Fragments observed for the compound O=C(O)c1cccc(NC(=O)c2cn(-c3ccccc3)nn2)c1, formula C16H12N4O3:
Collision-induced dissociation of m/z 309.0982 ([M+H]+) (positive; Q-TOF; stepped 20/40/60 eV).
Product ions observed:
#m/z (Th);Int. (%)
77.0395;41
104.0503;41
116.0503;63
117.0583;86
144.0457;100
235.0875;38
253.0979;64
263.0823;44
